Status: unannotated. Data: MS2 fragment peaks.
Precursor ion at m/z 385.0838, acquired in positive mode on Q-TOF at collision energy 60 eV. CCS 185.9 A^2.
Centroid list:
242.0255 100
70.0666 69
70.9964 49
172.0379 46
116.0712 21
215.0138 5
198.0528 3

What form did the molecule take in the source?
[M+H]+
What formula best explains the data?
C17H15F3N2O3S
Elucidated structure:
s1cc(CC(=O)N2CCCC2C(=O)O)nc1-c1cccc(C(F)(F)F)c1
